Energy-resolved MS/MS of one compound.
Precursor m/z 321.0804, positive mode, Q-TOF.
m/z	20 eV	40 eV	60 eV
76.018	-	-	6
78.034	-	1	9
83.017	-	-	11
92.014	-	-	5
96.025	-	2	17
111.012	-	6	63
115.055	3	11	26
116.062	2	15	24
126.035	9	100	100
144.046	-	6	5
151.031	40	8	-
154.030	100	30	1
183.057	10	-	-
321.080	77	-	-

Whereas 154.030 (C7H5FNO2+) is the most intense fragment under gentle conditions, 126.035 (C6H5FNO+) prevails under harsh ones.
1. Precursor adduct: [M+H]+
2. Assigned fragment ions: 154.030 C7H5FNO2+; 151.031 C9H8Cl+; 126.035 C6H5FNO+; 116.062 C9H8+; 115.055 C9H7+; 96.025 C5H3FN+; 83.017 C4H2FN+
3. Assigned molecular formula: C16H14ClFN2O2
4. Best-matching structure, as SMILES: COc1cnc(C(=O)N2CC(c3ccc(Cl)cc3)C2)c(F)c1
